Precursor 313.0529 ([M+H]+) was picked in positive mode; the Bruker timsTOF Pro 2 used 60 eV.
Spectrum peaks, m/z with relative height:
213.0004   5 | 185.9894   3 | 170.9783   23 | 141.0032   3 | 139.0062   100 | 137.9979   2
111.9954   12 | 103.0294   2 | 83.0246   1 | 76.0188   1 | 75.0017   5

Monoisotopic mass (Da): 312.0448
Give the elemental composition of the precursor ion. C12H14ClN4O2S+
Propose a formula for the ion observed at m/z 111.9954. C5H3ClN+
Which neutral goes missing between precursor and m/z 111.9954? C7H11N3O2S
Determine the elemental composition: C12H13ClN4O2S
Which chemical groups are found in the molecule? amide; pyridine; aryl chloride
Structure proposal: n1cccc(Cl)c1-c1nsc(NC(=O)COC(C)C)n1
